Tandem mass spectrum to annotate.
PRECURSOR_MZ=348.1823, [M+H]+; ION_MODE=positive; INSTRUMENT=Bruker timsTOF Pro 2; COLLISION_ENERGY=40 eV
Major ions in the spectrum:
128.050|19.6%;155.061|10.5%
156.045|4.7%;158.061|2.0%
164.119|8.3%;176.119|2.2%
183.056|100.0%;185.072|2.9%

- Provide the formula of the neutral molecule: C20H21N5O
- What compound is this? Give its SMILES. Cc1cc(C2CCCN(C(=O)c3cncnc3-c3ccccc3)C2)[nH]n1
